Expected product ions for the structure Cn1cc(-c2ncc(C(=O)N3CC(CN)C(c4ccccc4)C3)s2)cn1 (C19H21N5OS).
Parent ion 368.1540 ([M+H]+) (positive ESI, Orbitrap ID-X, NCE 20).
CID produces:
143.0852 5 C11H11+
158.0962 2 C11H12N+
166.0431 41 C7H8N3S+
192.0223 100 C8H6N3OS+
203.1176 82 C12H15N2O+
205.0541 4 C9H9N4S+
368.1528 46 C19H22N5OS+
